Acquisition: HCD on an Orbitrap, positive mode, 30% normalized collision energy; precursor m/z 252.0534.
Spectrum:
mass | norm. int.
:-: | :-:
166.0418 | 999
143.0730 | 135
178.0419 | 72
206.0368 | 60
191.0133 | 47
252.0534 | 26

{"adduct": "[M+H]+", "formula": "C11H10ClN3O2", "smiles": "c1(C(=O)O)nnn(-c2cccc(Cl)c2)c1CC", "name": "1-(3-chlorophenyl)-5-ethyl-1H-1,2,3-triazole-4-carboxylic acid"}
